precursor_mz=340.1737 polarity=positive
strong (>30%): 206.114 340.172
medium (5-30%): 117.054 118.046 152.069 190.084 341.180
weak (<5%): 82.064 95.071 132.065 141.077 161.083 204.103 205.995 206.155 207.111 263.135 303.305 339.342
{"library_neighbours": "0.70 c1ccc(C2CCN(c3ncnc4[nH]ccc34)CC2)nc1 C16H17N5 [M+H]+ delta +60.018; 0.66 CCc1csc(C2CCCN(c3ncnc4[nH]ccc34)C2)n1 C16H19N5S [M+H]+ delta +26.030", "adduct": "[M+H]+", "formula": "C16H20F3N5", "fragments": "206.114 C10H15F3N+; 152.069 C6H9F3N+; 118.046 C5H6F2N+", "smiles": "FC(F)(F)C1CCN(C2CC(Nc3ncnc4[nH]ccc34)C2)CC1", "instrument": "Bruker timsTOF Pro 2", "collision_energy": "20/40/60 eV combined", "ccs": "203.6"}
